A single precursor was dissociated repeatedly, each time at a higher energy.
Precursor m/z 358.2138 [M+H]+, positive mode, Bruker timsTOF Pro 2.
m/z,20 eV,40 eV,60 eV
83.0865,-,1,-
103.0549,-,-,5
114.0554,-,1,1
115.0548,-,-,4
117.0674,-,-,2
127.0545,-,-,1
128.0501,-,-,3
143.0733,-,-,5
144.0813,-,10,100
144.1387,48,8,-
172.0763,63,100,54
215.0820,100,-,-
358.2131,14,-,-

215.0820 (C12H11N2O2+) is most intense at low collision energy but is overtaken by 144.0813 (C10H10N+) at high collision energy.
Q: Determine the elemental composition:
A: C20H27N3O3
Q: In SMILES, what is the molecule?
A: CC(C)CC1COCCN1C(=O)NCc1cc2ccccc2n(C)c1=O
Q: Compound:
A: (3S)-N-[(1-methyl-2-oxo-1,2-dihydroquinolin-3-yl)methyl]-3-(2-methylpropyl)morpholine-4-carboxamide
